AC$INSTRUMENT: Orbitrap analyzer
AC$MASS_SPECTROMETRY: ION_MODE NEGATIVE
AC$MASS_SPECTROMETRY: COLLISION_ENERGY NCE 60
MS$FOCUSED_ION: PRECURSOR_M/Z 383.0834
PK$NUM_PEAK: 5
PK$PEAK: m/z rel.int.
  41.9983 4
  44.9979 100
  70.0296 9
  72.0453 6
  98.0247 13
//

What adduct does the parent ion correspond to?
[M+HCOO]-
Formula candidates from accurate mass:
C15H21Cl2FO3 (+0.1 ppm), C12H9F3N8O (+0.2 ppm), C14H21ClFO4P (+0.6 ppm), C16H19ClN2O2S (-1.1 ppm), C13H19FO7S (+4.9 ppm); 52 CHNOPSFCl formulas within 5 ppm
Which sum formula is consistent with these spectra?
C16H19ClN2O2S
Exercise: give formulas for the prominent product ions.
98.0247 C4H4NO2-, 72.0453 C3H6NO-, 70.0296 C3H4NO-, 41.9983 CNO-
Structure, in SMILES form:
CC(O)(CNC(=O)NCc1ccc(Cl)cc1)Cc1ccsc1
